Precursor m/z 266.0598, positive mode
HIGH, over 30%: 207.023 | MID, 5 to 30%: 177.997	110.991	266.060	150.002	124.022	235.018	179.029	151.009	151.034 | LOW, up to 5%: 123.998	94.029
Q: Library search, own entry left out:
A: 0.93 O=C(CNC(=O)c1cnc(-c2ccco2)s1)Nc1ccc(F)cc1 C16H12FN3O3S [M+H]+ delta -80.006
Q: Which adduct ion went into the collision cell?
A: [M+H]+
Q: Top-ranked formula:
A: C11H11N3O3S
Q: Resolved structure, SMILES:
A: N(C)C(=O)CNC(=O)c1cnc(-c2ccco2)s1
Q: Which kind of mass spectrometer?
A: Bruker timsTOF Pro 2
Q: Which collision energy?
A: stepped 20/40/60 eV
Q: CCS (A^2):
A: 159.8
